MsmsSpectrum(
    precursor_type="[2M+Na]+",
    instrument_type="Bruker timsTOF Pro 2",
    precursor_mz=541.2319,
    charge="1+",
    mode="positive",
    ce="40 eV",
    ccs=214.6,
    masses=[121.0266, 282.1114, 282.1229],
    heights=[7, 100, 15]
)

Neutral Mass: 259.1208
Formula: C15H17NO3
Precursor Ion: C30H34N2NaO6+
Fragments: 121.0266 C5H6NaO2+
Name: 3-({[(1-benzofuran-2-yl)methyl](methyl)amino}methyl)oxolan-2-one
Smiles: CN(Cc1cc2ccccc2o1)CC1CCOC1=O
